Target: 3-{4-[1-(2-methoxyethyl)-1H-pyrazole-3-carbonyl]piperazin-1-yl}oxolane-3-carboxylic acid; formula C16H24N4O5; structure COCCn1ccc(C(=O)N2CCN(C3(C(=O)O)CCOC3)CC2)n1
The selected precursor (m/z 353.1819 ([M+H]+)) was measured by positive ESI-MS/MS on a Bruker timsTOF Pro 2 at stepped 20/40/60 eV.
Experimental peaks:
84.0686/2.9%
95.0244/24.4%
109.0399/2.2%
121.0400/2.9%
153.0664/100.0%
155.1184/9.5%
196.1086/13.0%
222.1231/7.9%
307.1771/23.8%
353.1828/92.8%
CCS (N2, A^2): 185.4
